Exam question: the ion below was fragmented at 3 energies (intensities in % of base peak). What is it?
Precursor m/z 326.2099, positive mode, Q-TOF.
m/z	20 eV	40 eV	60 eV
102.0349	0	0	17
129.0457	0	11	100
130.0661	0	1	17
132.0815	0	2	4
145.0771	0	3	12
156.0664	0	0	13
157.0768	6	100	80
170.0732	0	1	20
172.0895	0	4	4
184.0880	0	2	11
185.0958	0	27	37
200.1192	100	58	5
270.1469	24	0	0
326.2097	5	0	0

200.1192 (C12H14N3+) rules the low-energy spectrum, and 129.0457 (C8H5N2+) rules the high-energy one.
- Determine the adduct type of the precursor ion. [M+H]+
- Peak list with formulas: 270.1469 C13H16N7+; 200.1192 C12H14N3+; 185.0958 C11H11N3+; 184.0880 C11H10N3+; 170.0732 C10H8N3+; 157.0768 C10H9N2+; 145.0771 C9H9N2+; 130.0661 C9H8N+
- Formula: C17H23N7
- Give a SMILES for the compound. CC(C)(C)n1nnnc1CN1CCN(c2ccccc2C#N)CC1
